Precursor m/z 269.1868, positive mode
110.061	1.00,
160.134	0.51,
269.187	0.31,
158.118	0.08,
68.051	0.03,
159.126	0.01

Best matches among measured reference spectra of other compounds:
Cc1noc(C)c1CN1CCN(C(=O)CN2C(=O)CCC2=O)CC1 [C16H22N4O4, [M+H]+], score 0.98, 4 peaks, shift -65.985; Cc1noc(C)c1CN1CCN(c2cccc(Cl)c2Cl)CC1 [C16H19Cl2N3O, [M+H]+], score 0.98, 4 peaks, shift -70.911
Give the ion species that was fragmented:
[M+H]+
Monoisotopic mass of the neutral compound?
268.1787
Formulas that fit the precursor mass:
C14H24N2O3 (+3.1 ppm), C12H26F2N2S (+3.9 ppm), C12H21FN6 (-6.2 ppm), C7H21FN8O2 (+8.8 ppm); 10 CHNOPSFCl formulas within 10 ppm
What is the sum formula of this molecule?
C14H24N2O3
SMILES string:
COCC1CN(Cc2c(C)noc2C)CC(C)(C)O1
Title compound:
4-[(3,5-dimethyl-1,2-oxazol-4-yl)methyl]-6-(methoxymethyl)-2,2-dimethylmorpholine
MS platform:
Bruker timsTOF Pro 2
Collision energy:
20 eV
CCS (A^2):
164.5
